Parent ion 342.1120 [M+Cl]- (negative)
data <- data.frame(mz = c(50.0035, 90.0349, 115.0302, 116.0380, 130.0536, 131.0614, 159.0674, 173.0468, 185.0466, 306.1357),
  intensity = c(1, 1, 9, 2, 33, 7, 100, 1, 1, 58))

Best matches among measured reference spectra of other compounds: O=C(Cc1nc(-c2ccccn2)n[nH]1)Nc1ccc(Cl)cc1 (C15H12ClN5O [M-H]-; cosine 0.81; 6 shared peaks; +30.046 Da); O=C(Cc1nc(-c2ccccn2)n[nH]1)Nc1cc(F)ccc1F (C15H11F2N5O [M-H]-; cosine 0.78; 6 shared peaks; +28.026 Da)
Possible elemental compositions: C9H18F5N5O (-1.8 ppm), C12H17F4N5 (+1.9 ppm), C17H17N5O (-2.3 ppm), C9H19ClFN9 (-3.3 ppm); 12 CHNOPSFCl formulas within 5 ppm
From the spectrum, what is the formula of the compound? C17H17N5O
Top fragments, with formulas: 306.1357 C17H16N5O-; 159.0674 C8H7N4-
Neutral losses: ClH (hydrogen chloride) to 306.1357
Count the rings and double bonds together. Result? 12
Structure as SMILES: Cc1cc(C)cc(NC(=O)Cc2nc(-c3ccccn3)n[nH]2)c1
Name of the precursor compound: N~1~-(3,5-DIMETHYLPHENYL)-2-[3-(2-PYRIDYL)-1H-1,2,4-TRIAZOL-5-YL]ACETAMIDE
MS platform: Orbitrap ID-X, MSn scans merged into one pseudo-MS2
Which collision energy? stepped or merged NCE 15/20/40/60
